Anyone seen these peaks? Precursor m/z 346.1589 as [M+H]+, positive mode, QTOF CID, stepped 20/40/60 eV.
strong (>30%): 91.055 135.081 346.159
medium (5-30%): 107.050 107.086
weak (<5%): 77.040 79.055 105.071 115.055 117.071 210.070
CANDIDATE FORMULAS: C18H23N3O2S (+1.5 ppm), C12H25F2N3O4S (-5.1 ppm), C10H28ClN7S2 (-5.8 ppm); 58 CHNOPSFCl formulas within 10 ppm
FORMULA: C18H23N3O2S
RDBE: 9
SMILES: CCOc1ccccc1CN1CCN(C(=O)c2cscn2)C(C)C1
NAME: 4-[(2-ethoxyphenyl)methyl]-2-methyl-1-(1,3-thiazole-4-carbonyl)piperazine
